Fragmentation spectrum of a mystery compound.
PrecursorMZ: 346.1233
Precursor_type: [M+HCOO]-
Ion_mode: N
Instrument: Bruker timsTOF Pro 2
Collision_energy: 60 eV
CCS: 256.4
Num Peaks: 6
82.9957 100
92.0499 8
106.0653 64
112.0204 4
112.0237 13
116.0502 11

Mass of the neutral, [M+HCOO]- basis: 346.1233 - 44.9982 = 301.1251 Da
Searched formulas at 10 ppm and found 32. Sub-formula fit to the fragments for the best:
C16H19N3OS +0.7 ppm, 100%
C14H21FNO3P +2.6 ppm, 100%
C11H14F3N7 -3.9 ppm, 100%
C13H17F2N3O3 +4.3 ppm, 100%
C9H16FN9S +5.8 ppm, 100%
No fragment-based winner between C16H19N3OS and C11H14F3N7; C16H19N3OS is assigned (+0.7 ppm, RDBE 9).
Fragment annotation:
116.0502 C8H6N-, loss of C9H14N2O3S
112.0237 C5H6NS-, loss of C12H14N2O3
106.0653 C7H8N-, loss of C10H12N2O3S
92.0499 C6H6N-, loss of C11H14N2O3S
82.9957 C4H3S-, loss of C13H17N3O3
Assigned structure O=C(NCc1cccs1)NC1CCN(c2ccccc2)C1; molecular formula C16H19N3OS.
